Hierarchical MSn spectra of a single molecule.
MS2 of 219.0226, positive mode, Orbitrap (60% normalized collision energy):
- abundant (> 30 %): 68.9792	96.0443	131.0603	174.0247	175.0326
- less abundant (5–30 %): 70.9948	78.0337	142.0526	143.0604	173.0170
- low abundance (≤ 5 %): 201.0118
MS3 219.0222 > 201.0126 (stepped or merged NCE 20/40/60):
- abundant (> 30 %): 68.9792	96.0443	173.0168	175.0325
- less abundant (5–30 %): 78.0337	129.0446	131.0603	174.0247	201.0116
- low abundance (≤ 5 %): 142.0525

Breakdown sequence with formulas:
C10H7N2O2S+ -(H2O)-> C10H5N2OS+
ADDUCT: [M+H]+
FORMULA: C10H6N2O2S
SMILES: O=C(O)c1cc2c(nc3ccccn32)s1
